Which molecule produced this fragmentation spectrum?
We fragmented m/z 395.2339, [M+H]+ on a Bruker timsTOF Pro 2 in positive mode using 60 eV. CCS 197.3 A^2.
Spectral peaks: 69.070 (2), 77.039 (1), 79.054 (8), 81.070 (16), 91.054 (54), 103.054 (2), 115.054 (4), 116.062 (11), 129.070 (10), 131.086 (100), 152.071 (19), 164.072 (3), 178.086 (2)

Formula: C24H30N2O3
Smiles: CC(C)CC(C(=O)NC1CCCc2ccccc21)N1C(=O)C2CC=CCC2C1=O
